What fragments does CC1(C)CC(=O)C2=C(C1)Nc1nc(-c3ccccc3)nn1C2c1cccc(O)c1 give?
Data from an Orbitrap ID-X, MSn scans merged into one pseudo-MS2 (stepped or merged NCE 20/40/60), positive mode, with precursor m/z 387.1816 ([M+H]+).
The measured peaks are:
387.1812	100	C23H23N4O2+
293.1399	21	C17H17N4O+
161.0820	18	C8H9N4+
237.0771	7	C13H9N4O+
171.0439	7	C11H7O2+
115.0541	6	C9H7+
83.0488	5	C5H7O+
107.0489	5	C7H7O+
185.0962	4	C13H13O+
77.0385	3	C6H5+
187.0613	3	C9H7N4O+
95.0490	3	C6H7O+
289.1088	3	C17H13N4O+
119.0603	3
165.0698	3	C13H9+
58.0399	3
